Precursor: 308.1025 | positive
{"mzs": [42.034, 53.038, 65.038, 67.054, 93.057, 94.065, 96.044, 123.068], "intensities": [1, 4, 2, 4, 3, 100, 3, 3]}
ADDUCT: [M+H]+
NEUTRAL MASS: 307.0957
CANDIDATE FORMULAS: C12H14ClN7O (+1.3 ppm), C17H13N3O3 (-1.5 ppm), C8H19ClFN3O6 (+1.9 ppm), C10H19ClN5O2P (-4.1 ppm); 22 CHNOPSFCl formulas within 5 ppm
FORMULA: C17H13N3O3
PRECURSOR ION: C17H14N3O3+
FRAGMENTS: 96.044 C5H6NO+; 94.065 C6H8N+
SMILES: n1(Cc2ccn(C)c(=O)c2)cnc2c(oc3ccccc32)c1=O
INSTRUMENT: Orbitrap ID-X
COLLISION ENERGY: 60% (normalized)
